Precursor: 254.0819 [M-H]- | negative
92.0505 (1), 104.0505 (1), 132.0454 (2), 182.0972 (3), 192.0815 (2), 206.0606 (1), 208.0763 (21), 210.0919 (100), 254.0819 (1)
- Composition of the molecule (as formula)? C15H13NO3
- Which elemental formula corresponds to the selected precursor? C15H12NO3-
- Which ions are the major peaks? 210.0919 C14H12NO-; 208.0763 C14H10NO-
- Determine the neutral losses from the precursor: CO2 (carbon dioxide) to 210.0919; CH2O2 (formic acid (or H2O + CO)) to 208.0763
- Likely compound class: Carbonyl compounds
- Resolved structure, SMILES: O=C(c1ccccc1)c1ccc2n1CCC2C(=O)O
- What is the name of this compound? Ketorolac
- MS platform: Orbitrap ID-X, MSn scans merged into one pseudo-MS2
- CE: merged NCE 15/20/40/60
